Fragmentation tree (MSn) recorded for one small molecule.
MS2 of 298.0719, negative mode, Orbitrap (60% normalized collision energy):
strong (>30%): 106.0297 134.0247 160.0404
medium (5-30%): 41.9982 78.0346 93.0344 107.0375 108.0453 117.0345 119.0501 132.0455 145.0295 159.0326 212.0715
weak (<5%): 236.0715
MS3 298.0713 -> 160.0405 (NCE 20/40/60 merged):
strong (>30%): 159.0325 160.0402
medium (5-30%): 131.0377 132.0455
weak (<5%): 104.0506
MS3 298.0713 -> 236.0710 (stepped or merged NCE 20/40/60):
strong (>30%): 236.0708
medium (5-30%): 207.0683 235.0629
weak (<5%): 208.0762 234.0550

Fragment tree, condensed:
C16H12NO5- -(C7H6O3)-> C9H6NO2-
C16H12NO5- -(CH2O3)-> C15H10NO2-
{"adduct": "[M-H]-", "formula": "C16H13NO5", "np_class": "Alkaloids > Anthranilic acid alkaloids", "smiles": "c1cc(O)cc(C(=O)O)c1NC(=O)C=Cc1ccc(O)cc1", "name": "Avenanthramide A", "reported_from": "Avena sativa"}
